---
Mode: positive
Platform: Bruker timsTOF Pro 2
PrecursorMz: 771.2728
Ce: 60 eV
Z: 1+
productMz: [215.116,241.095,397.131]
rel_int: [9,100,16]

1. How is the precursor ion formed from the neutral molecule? [2M+Na]+
2. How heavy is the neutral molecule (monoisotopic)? 374.1413
3. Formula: C18H22N4O3S
4. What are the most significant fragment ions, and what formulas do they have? 241.095 C12H14N2NaO2+; 215.116 C11H16N2NaO+
5. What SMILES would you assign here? CN(C)C(=O)c1cccc(CCNC(=O)Nc2nc3c(s2)COCC3)c1
